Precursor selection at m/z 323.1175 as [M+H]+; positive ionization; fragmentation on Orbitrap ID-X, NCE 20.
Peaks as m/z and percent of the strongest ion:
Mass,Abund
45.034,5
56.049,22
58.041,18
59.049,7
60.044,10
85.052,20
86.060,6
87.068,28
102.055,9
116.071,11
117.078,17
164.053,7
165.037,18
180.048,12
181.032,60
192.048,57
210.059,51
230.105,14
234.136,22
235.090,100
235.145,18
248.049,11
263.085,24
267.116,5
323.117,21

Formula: C14H18N4O3S
Smiles: COCCNC(=O)Cn1nnc2sc3c(c2c1=O)CCCC3
Name: N-(2-methoxyethyl)-2-(4-oxo-5,6,7,8-tetrahydro[1]benzothieno[2,3-d][1,2,3]triazin-3(4H)-yl)acetamide
